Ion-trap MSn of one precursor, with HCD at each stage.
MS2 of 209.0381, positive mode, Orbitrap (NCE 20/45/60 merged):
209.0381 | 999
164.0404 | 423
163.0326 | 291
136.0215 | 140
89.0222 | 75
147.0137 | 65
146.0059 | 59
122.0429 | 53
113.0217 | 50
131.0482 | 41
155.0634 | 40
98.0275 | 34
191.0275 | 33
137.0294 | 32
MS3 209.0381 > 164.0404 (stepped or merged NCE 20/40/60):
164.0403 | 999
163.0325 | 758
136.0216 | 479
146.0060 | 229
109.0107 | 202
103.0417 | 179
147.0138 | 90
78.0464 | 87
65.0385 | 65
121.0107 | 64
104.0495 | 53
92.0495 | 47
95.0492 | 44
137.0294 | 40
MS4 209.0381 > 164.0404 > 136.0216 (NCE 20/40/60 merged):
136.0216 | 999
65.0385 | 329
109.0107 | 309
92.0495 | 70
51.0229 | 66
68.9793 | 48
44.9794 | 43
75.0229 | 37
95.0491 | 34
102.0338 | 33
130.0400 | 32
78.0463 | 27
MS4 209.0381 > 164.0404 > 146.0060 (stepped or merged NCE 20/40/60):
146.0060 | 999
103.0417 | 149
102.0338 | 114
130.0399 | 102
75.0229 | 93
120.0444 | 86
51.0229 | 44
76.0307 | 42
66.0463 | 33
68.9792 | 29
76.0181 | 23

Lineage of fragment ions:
C9H9N2O2S+ -(CHO2)-> C8H8N2S+ -(CH2N)-> C7H6NS+
C9H9N2O2S+ -(CHO2)-> C8H8N2S+ -(H4N)-> C8H4NS+
{"adduct": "[M+H]+", "formula": "C9H8N2O2S", "smiles": "Nc1nc2ccc(CC(=O)O)cc2s1"}
